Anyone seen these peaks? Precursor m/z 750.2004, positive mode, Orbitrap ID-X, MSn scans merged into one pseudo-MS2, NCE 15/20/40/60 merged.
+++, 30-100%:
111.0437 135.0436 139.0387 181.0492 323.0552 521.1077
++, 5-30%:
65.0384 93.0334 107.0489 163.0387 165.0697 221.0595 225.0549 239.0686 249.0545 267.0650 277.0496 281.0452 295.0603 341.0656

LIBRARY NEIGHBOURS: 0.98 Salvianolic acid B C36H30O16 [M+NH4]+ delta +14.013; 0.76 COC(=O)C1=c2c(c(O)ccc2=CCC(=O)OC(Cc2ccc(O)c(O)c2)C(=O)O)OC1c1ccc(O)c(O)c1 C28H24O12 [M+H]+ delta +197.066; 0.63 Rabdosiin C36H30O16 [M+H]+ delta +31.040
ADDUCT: [M+NH4]+
FORMULA: C37H32O16
CLASS: Phenylpropanoids and polyketides > 2-arylbenzofuran flavonoids
NAME: 9''-Methyl salvianolate B
SMILES: COC(=O)C(Cc1ccc(O)c(O)c1)OC(=O)C1c2c(C=CC(=O)OC(Cc3ccc(O)c(O)c3)C(=O)O)ccc(O)c2OC1c1ccc(O)c(O)c1
